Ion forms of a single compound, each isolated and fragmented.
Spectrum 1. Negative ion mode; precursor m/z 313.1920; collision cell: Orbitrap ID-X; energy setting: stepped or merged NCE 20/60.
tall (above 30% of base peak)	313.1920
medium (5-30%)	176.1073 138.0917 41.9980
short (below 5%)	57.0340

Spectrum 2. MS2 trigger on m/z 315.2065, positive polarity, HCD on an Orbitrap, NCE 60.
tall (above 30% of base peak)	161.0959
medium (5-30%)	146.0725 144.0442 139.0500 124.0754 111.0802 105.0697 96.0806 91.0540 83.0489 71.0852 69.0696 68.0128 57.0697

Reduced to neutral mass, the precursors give 314.1993 from 313.1920 as [M-H]-, 314.1992 from 315.2065 as [M+H]+.
Write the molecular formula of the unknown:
C19H26N2O2
Propose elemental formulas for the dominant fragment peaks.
from the [M+H]+ precursor, 161.0959 C11H13O+, 146.0725 C10H10O+, 144.0442 C9H6NO+, 139.0500 C6H7N2O2+, 68.0128 C3H2NO+
Enter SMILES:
c1(C(C)(C)C)ccc(C(=O)NNC2=CC(=O)CC(C)(C)C2)cc1
Any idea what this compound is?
4-tert-butyl-N'-(5,5-dimethyl-3-oxo-1-cyclohexen-1-yl)benzohydrazide
